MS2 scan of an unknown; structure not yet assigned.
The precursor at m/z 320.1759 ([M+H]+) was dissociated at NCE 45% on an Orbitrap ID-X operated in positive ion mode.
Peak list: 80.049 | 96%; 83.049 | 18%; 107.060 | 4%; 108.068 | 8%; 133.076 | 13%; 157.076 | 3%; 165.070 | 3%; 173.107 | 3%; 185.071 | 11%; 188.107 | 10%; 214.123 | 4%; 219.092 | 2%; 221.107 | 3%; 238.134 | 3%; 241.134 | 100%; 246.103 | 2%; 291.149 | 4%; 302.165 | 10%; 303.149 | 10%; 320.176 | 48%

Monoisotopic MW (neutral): 319.1685
Precursor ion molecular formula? C20H22N3O+
What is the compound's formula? C20H21N3O
IHD? 12
Give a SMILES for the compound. CC1(C)CC(=O)C2=C(C1)Nc1ccccc1NC2c1ccccn1
